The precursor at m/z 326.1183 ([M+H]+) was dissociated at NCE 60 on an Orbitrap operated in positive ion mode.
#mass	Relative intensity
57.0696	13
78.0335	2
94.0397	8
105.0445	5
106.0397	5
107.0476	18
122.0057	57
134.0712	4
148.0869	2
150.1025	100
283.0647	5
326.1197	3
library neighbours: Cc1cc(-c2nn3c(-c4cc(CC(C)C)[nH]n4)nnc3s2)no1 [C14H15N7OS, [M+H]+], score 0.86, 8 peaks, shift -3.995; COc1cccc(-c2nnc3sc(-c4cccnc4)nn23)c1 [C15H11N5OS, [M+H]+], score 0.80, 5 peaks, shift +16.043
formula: C15H15N7S
fragments: 283.0647 C12H9N7S+, 105.0445 C6H5N2+, 57.0696 C4H9+
diagnostic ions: 57.0696 = butyl cation
smiles: CC(C)Cc1cc(-c2nnc3sc(-c4ccncc4)nn23)n[nH]1
